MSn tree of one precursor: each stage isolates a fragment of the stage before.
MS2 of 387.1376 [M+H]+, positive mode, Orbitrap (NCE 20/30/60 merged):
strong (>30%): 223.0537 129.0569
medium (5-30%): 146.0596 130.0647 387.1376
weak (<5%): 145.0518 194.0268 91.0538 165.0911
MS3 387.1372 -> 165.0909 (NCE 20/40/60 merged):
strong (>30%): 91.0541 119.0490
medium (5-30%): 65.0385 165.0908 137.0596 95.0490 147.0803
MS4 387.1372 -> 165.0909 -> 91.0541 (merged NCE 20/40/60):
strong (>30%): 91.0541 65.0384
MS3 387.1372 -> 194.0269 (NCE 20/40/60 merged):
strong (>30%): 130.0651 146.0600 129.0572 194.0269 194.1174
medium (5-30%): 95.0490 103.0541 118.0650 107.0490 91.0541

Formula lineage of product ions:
C20H23N2O4S+ -(C10H10N2O2S)-> C10H13O2+ -(C3H6O2)-> C7H7+
C20H23N2O4S+ -(C11H15NO2)-> C9H8NO2S+
- Which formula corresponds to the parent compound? C20H22N2O4S
- Identify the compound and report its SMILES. CCOc1ccc(C(CO)N(C)S(=O)(=O)c2cccc3cnccc23)cc1
- Molecule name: N-[1-(4-ethoxyphenyl)-2-hydroxyethyl]-N-methylisoquinoline-5-sulfonamide
